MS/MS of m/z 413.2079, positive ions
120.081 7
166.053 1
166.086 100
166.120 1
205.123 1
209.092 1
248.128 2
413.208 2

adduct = [M+H]+
candidate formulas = C24H24N6O (-1.3 ppm), C19H35F2O3PS (-1.5 ppm), C23H28N2O5 (+1.9 ppm), C12H27F2N10O2P (-4.3 ppm); 48 CHNOPSFCl formulas within 5 ppm
formula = C23H28N2O5
fragments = 166.086 C9H12NO2+; 120.081 C8H10N+
smiles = O1CCC(CNC(=O)NC(Cc2ccccc2)C(=O)O)(c2ccc(OC)cc2)CC1
instrument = Orbitrap ID-X
collision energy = NCE 15%
